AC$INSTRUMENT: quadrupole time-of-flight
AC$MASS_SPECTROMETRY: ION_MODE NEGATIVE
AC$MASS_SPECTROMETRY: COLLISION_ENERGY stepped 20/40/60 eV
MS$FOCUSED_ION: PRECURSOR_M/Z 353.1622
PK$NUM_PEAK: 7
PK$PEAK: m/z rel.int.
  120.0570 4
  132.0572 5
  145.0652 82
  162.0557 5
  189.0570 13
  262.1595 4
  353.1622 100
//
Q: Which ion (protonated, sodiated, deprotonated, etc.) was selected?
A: [M-H]-
Q: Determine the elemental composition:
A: C19H22N4O3
Q: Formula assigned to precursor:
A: C19H21N4O3-
Q: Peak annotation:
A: 145.0652 C10H9O-; 132.0572 C7H6N3-; 120.0570 C6H6N3-
Q: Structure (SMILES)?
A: Cc1cc2cc(C(=O)N(C)CC3OCCC3c3ncn[nH]3)oc2cc1C
